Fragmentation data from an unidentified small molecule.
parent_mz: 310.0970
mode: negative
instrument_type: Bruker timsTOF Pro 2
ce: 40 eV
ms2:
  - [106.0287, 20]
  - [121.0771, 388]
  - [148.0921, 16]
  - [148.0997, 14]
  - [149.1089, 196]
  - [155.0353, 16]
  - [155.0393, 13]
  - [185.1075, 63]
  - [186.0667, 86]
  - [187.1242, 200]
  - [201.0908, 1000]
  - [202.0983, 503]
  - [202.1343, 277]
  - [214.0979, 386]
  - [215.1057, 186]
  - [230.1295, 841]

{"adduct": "[M-H]-", "precursor_ion": "C14H17ClN3O3-", "fragments": "230.1295 C13H16N3O-; 202.0983 C11H12N3O-; 121.0771 C7H9N2-", "formula": "C14H18ClN3O3", "rdbe": "7", "groups": "carboxylic acid, amide, pyrimidine, aryl chloride", "smiles": "CC(C)c1ncc(Cl)c(C(=O)NC2(C(=O)O)CCCC2)n1"}
